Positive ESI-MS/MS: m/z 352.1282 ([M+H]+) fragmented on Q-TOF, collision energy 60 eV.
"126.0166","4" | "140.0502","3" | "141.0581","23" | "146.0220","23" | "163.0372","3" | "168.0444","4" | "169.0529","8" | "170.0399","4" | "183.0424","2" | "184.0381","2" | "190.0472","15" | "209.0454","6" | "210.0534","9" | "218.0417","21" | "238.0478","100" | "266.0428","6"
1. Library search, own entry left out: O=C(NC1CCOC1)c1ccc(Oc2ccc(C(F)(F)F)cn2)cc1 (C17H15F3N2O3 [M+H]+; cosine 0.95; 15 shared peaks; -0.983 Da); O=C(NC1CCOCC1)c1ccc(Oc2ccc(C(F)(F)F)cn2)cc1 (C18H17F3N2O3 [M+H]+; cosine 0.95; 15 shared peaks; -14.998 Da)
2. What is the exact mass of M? 351.1195
3. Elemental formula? C17H16F3N3O2
4. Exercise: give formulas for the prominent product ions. 266.0428 C13H7F3NO2+; 238.0478 C12H7F3NO+; 218.0417 C12H6F2NO+; 210.0534 C11H7F3N+; 146.0220 C6H3F3N+
5. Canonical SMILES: NC1CCN(C(=O)c2ccc(Oc3ccc(C(F)(F)F)cn3)cc2)C1
6. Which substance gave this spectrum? 1-(4-{[5-(trifluoromethyl)pyridin-2-yl]oxy}benzoyl)pyrrolidin-3-amine
